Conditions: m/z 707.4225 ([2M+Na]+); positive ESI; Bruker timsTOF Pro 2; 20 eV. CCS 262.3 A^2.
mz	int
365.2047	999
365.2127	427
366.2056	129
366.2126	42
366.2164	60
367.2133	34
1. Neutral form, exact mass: 342.2168
2. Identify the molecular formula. C18H26N6O
3. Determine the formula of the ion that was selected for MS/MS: C36H52N12NaO2+
4. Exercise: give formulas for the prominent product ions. 365.2047 C18H26N6NaO+
